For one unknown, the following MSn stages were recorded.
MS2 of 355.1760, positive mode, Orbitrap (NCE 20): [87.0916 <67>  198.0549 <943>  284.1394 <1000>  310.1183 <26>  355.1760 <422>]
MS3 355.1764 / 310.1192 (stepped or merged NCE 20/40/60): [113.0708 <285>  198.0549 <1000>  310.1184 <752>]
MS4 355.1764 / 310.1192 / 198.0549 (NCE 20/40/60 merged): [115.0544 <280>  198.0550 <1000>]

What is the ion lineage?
C19H23N4O3+, minus C2H7N gives C17H16N3O3+, minus C5H8N2O gives C12H8NO2+
The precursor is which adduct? [M+H]+
Molecular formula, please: C19H22N4O3
Resolved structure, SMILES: CCNC(=O)N1CCN(C(=O)c2cnccc2Oc2ccccc2)CC1
